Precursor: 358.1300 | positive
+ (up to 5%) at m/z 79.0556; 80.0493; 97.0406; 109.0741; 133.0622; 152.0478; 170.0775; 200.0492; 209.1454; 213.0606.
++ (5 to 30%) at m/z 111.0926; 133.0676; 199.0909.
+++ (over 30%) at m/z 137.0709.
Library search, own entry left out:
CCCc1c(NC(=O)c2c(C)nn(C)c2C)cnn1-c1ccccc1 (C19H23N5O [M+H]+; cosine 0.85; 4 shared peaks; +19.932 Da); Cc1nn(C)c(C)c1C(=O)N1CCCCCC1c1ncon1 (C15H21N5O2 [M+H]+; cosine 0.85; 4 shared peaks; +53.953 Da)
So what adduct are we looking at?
[M+Na]+
Molecular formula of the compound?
C17H22ClN3O2
Annotated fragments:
137.0709 C7H9N2O+; 111.0926 C6H11N2+
Canonical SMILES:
CCC(CNC(=O)c1c(C)nn(C)c1C)Oc1ccccc1Cl
Name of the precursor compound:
N-[2-(2-chlorophenoxy)butyl]-1,3,5-trimethyl-1H-pyrazole-4-carboxamide
Instrument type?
Bruker timsTOF Pro 2
Energy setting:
60 eV
CCS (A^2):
186.5
